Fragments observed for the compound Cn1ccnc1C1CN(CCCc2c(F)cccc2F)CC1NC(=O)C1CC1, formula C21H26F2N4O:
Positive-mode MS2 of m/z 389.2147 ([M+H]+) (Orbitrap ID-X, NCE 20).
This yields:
mz_array = np.array([121.0760, 206.1290, 389.2147])
intensity_array = np.array([8, 11, 100])
